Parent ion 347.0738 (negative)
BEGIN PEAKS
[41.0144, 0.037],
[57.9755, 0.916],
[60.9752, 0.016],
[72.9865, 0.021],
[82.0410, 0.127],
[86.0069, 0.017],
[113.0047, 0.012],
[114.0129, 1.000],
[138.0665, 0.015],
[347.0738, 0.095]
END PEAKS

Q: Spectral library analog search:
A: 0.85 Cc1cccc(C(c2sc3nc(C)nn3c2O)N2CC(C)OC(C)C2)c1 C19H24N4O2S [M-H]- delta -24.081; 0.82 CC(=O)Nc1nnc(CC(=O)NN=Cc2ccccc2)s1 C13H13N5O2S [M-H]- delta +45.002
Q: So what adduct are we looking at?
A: [M-H]-
Q: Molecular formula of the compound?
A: C16H17ClN4OS
Q: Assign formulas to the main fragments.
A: 114.0129 C3H4N3S-
Q: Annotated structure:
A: C1CCN(C(c2ccccc2Cl)c2sc3nc(C)nn3c2O)C1
Q: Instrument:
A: Orbitrap ID-X, MSn scans merged into one pseudo-MS2
Q: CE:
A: stepped or merged NCE 20/30/40/60
